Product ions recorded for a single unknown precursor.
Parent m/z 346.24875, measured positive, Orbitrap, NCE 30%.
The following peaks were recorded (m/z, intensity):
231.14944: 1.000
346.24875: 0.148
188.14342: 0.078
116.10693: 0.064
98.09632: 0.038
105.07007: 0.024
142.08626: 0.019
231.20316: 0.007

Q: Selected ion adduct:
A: [M+H]+
Q: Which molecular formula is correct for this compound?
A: C20H31N3O2
Q: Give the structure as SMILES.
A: CC1(O)CCCN(C(=O)NC2CCN(CCc3ccccc3)CC2)C1
